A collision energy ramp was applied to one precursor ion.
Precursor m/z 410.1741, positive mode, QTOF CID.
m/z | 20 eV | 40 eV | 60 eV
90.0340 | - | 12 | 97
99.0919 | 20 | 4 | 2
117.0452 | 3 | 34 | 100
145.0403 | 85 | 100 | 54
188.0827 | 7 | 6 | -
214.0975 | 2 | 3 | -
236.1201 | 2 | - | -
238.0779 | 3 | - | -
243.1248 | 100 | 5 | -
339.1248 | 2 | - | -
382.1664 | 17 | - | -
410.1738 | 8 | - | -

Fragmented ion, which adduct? [M+H]+. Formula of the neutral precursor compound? C20H20FN7O2. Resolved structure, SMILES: c1(NC(=O)CN2CCN(C(=O)c3cccc(-n4cnnn4)c3)CC2)cccc(F)c1.
